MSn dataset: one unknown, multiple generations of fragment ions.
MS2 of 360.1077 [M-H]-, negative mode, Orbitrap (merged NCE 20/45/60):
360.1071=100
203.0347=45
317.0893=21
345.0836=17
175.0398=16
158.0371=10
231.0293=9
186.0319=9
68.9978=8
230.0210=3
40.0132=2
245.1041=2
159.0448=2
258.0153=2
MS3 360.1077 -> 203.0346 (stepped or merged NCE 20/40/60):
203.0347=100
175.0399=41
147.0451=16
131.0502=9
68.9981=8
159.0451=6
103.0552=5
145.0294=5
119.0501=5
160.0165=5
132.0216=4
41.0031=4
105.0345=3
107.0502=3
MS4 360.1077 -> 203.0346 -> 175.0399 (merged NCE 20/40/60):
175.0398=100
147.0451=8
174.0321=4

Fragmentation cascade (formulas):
C18H18NO7- -(C7H11NO3)-> C11H7O4- -(CO)-> C10H7O3-
Which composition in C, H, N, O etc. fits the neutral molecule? C18H19NO7
Identify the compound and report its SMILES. COc1cc2c(C)c(CC(=O)N3CCOCC3)c(=O)oc2c(C=O)c1O
